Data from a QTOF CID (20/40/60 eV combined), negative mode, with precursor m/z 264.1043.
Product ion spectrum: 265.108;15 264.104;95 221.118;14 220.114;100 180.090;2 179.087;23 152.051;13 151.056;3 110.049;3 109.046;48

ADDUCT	[M-H]-
FORMULA	C14H16FNO3
SMILES	OC(=O)C(C)(NC(=O)c1ccc(F)c(C)c1)C1CC1
NAME	2-cyclopropyl-2-[(4-fluoro-3-methylphenyl)formamido]propanoic acid
